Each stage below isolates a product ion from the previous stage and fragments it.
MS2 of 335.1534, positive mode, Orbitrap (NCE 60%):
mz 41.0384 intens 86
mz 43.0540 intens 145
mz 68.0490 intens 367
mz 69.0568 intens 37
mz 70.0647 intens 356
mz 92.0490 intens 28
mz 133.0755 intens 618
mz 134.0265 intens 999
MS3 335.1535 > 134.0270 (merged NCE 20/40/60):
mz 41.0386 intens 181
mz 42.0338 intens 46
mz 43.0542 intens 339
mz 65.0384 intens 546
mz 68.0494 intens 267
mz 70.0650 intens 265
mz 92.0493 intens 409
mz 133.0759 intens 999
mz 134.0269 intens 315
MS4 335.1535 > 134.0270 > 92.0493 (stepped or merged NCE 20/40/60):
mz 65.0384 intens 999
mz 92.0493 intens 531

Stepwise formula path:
C16H23N4O2S+ -(C12H15N3)-> C4H8NO2S+
Adduct	[M+H]+
Formula	C16H22N4O2S
Smiles	Cc1nc2ccccc2n1C1CCN(S(=O)(=O)N2CCCC2)C1
